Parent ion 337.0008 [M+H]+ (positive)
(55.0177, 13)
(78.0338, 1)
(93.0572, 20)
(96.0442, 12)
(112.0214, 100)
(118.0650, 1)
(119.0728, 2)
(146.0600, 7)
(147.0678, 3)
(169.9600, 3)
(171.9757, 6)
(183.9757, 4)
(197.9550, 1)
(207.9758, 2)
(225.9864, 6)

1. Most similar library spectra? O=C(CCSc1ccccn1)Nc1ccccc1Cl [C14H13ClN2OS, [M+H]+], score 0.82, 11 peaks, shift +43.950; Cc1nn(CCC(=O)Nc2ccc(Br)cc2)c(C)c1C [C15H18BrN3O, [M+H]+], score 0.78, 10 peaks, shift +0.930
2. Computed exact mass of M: 335.9932
3. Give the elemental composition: C14H13BrN2OS
4. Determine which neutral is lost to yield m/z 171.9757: C8H7NOS
5. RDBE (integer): 9
6. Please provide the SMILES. O=C(CCSc1ccccn1)Nc1ccc(Br)cc1
7. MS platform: Orbitrap ID-X
8. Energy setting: NCE 60%
